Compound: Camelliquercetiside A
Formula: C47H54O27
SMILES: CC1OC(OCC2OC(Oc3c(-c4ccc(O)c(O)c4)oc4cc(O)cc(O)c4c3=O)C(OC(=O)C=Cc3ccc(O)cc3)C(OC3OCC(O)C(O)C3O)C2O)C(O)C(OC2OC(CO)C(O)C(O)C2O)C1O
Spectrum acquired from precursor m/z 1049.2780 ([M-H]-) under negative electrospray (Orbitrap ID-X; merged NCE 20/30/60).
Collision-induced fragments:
65.003 / 5 [C4HO-]; 107.013 / 7 [C6H3O2-]; 109.029 / 3 [C6H5O2-]; 119.050 / 3 [C8H7O-]; 121.029 / 5; 145.029 / 5 [C9H5O2-]; 151.003 / 25 [C7H3O4-]; 163.004 / 3; 163.039 / 3 [C9H7O3-]; 178.998 / 8; 199.039 / 3; 215.035 / 2; 227.034 / 5; 243.029 / 10; 255.028 / 17 [C14H7O5-]; 271.023 / 49 [C14H7O6-]; 299.018 / 27 [C15H7O7-]; 300.026 / 36 [C15H8O7-]; 301.034 / 100 [C15H9O7-]; 414.238 / 2
